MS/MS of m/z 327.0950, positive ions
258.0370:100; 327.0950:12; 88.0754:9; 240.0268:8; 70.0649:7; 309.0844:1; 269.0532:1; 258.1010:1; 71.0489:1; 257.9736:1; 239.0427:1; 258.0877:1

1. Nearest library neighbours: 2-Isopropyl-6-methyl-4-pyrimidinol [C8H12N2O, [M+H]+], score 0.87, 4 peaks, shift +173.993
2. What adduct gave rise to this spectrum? [M+H]+
3. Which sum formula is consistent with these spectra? C15H13F3N2O3
4. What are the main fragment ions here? 240.0268 C11H5F3NO2+, 88.0754 C4H10NO+, 70.0649 C4H8N+
5. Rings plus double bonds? 9
6. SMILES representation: CC1(O)CN(C(=O)c2cc3ccc(C(F)(F)F)cc3[nH]c2=O)C1
7. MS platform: Orbitrap ID-X
8. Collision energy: 30% (normalized)
